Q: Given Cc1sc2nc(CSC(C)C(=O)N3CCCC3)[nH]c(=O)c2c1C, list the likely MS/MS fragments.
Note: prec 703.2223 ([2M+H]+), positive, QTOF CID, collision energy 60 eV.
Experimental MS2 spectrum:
dominant, above 30% of base peak:
253.045 225.013 195.059 193.044 158.065
intermediate, 5-30%:
128.108 72.081
Ion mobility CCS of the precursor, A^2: 248.8
